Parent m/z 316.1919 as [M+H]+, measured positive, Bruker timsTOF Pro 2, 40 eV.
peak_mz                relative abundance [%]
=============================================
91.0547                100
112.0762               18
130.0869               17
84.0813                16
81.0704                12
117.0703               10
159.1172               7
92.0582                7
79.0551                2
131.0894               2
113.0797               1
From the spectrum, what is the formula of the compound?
C19H25NO3
Proposed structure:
O=C(O)C1CCCN(C(=O)C2CCC(c3ccccc3)CC2)C1
